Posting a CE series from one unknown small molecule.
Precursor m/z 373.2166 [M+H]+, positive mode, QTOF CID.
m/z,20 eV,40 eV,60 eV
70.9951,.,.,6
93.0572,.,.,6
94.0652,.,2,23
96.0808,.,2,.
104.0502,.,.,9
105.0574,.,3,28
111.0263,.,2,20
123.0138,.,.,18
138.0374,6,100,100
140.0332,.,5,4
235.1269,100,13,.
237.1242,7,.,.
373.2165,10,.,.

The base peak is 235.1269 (C13H19N2S+) when the collision energy is low and 138.0374 (C7H8NS+) when it is high.
- Determine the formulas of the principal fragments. 235.1269 C13H19N2S+; 138.0374 C7H8NS+; 123.0138 C6H5NS+; 94.0652 C6H8N+
- Molecular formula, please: C19H28N6S
- Which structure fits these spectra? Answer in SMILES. CN(Cc1nccc(N)n1)C1CCCN(Cc2cnc(C3CC3)s2)CC1
